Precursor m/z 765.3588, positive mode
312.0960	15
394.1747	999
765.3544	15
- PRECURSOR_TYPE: [2M+Na]+
- Identify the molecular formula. C20H25N3O4
- What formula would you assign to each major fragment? 394.1747 C20H25N3NaO4+
- Identify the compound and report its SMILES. Cc1nnc(C2CC(O)CN2C(=O)c2ccc(OC3CCCCC3)cc2)o1
- MS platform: Bruker timsTOF Pro 2
- Collision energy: 20/40/60 eV combined
- Collision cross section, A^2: 285.8
